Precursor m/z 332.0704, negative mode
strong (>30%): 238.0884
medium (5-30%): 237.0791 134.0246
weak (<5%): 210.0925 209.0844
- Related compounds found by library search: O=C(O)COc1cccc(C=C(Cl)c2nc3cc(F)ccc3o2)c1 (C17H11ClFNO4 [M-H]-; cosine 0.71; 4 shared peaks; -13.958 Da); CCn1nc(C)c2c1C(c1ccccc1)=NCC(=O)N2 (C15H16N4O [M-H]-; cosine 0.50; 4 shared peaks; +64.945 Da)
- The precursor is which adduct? [M-H]-
- Which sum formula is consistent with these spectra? C17H16ClNO4
- Fragment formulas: 238.0884 C15H12NO2-, 237.0791 C15H11NO2-, 210.0925 C14H12NO-, 134.0246 C7H4NO2-
- Library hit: 2-[3-(2-chloro-4,5-dimethylbenzamido)phenoxy]acetic acid
- Proposed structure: Cc1cc(Cl)c(C(=O)Nc2cccc(OCC(=O)O)c2)cc1C
- Instrument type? Bruker timsTOF Pro 2
- Which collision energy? 40 eV
- CCS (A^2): 170.1
